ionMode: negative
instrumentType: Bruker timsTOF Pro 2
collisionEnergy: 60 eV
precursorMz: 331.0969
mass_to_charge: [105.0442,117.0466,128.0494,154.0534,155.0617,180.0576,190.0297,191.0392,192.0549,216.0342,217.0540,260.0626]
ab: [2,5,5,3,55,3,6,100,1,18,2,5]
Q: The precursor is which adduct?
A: [M-H]-
Q: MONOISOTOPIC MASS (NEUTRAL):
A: 332.1040
Q: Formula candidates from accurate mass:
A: C16H17ClN4O2 (+0.5 ppm), C9H17ClN10S (-1.5 ppm), C11H20ClF3N4S (-2.3 ppm); 81 CHNOPSFCl formulas within 10 ppm
Q: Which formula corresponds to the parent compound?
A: C16H17ClN4O2
Q: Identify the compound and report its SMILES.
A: Cc1[nH]c(-c2cccc(Cl)c2)nc1C(=O)NC1CC(C(N)=O)C1
